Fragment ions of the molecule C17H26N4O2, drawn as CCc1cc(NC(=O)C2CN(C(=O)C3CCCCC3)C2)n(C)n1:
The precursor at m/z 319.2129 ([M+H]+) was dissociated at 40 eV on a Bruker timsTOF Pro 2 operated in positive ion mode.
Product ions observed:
m/z (Th) | rel. int. (%) | Ion
----- | ----- | -----
138.1029 | 100 | C7H12N3+
180.1135 | 85 | C9H14N3O+
152.0821 | 82 | C7H10N3O+
126.1030 | 60 | C6H12N3+
192.1133 | 31 | C10H14N3O+
83.0860 | 25 | C6H11+
124.0509 | 20 | C5H6N3O+
127.0871 | 9 | C6H11N2O+
